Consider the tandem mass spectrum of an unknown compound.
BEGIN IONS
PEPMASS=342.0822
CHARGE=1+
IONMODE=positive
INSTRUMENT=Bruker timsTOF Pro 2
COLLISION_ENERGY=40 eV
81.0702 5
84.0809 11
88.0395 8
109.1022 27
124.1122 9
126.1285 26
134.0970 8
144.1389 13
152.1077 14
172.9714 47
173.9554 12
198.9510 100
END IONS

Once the [M+H]+ adduct is accounted for, M = 342.0822 - 1.0073 = 341.0749 Da.
The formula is C14H20BrN3O2 (+3.0 ppm, RDBE 6).
Key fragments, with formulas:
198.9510 C6H4BrN2O+, loss of C8H17NO
172.9714 C5H6BrN2+, loss of C9H15NO2
152.1077 C9H14NO+, loss of C5H7BrN2O
144.1389 C8H18NO+, loss of C6H3BrN2O
134.0970 C9H12N+, loss of C5H9BrN2O2
126.1285 C8H16N+, loss of C6H5BrN2O2
124.1122 C8H14N+, loss of C6H7BrN2O2
109.1022 C8H13+, loss of C6H8BrN3O2
84.0809 C5H10N+, loss of C9H11BrN2O2
Structural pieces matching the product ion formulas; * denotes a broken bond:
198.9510 *C(=O)Nc1ccncc1Br
172.9714 *Nc1ccncc1Br
152.1077 *C(=O)N1CCC(*)CC(C)(C)C1
144.1389 *N1CCC(O)CC(C)(C)C1
The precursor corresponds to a C14H20BrN3O2 species with structure CC1(C)CC(O)CCN(C(=O)Nc2ccncc2Br)C1.
